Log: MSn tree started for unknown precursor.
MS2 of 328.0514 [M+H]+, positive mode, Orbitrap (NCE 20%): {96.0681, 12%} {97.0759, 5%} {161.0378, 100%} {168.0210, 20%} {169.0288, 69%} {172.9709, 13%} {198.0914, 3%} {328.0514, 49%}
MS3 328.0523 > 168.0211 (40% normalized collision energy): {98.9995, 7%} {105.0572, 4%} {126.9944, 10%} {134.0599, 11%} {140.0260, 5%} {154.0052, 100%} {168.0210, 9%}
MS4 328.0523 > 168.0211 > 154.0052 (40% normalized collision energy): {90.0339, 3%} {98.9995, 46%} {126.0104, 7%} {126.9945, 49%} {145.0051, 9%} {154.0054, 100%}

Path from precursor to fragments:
C13H15ClN3O3S+ -(C5H8N2O2S)-> C8H7ClNO+ -(CH2)-> C7H5ClNO+
formula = C13H14ClN3O3S
smiles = c1(Cl)ccc2c(c1)N(S(=O)(=O)c1c(C)n[nH]c1C)CCO2
